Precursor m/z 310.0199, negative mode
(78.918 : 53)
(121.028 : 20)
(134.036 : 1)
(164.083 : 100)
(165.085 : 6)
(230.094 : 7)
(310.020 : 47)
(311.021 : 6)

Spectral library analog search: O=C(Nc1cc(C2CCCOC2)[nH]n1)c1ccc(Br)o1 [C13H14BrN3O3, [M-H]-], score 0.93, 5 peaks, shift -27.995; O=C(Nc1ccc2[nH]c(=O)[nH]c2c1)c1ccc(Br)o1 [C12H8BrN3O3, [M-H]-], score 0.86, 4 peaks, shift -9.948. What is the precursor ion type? [M-H]-. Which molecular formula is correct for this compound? C12H14BrN3O2. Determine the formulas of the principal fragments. 230.094 C12H12N3O2-; 164.083 C8H10N3O-; 78.918 Br-. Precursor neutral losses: BrH (hydrogen bromide) to 230.094. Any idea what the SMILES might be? c1(Br)ccc(C(=O)Nc2cc(CCCC)n[nH]2)o1. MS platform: Bruker timsTOF Pro 2. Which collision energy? 20/40/60 eV combined. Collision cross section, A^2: 169.1.
